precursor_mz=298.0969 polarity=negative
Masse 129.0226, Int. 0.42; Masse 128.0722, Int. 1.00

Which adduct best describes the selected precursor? [M-H]-. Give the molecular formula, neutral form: C13H18ClN3O3. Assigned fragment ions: 129.0226 C5H6ClN2-; 128.0722 C6H10NO2-. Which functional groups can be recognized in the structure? carboxylic acid, amide, pyrazole, aryl chloride. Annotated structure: Cc1nn(CC(=O)NC2(C(=O)O)CCCC2)c(C)c1Cl. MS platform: Bruker timsTOF Pro 2. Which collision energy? 60 eV. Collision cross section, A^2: 174.1.
